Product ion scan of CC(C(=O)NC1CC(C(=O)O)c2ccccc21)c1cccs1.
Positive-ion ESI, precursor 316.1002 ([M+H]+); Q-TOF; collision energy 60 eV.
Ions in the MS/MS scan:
**abundant, above 30% of base peak** 115.0547
**less abundant, 5-30%** 77.0393 79.0549 91.0550 103.0551 105.0704 111.0270 117.0706 133.0651
**low abundance, below 5%** 85.0111 117.0581
